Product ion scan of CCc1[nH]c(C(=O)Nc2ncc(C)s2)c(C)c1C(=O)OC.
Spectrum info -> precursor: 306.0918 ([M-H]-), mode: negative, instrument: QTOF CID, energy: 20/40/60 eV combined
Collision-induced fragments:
strong (>30%): 113.0173 [C4H5N2S-] 166.0876 [C9H12NO2-] 306.0923 [C14H16N3O3S-]
medium (5-30%): 234.0879
weak (<5%): 97.9936 151.0636 [C8H9NO2-]
